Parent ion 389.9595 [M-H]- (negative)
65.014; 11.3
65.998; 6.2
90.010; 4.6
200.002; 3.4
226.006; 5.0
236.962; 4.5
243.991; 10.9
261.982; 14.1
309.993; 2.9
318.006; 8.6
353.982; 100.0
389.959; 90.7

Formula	C17H8Cl3N3O2
Fragments	353.982 C17H6Cl2N3O2-, 318.006 C17H5ClN3O2-, 243.991 C11H3ClN3O2-, 200.002 C10H3ClN3-, 65.998 C3NO-
Groups	nitrile; benzene ring; pyrimidine; aryl chloride
Smiles	N#CC(=C(O)c1ccc(Cl)cc1Cl)c1nc2cc(Cl)ccc2c(=O)[nH]1
Name	Ciliobrevin D
Instrument	Orbitrap ID-X, MSn scans merged into one pseudo-MS2
Collision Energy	NCE 20/30/40/60 merged
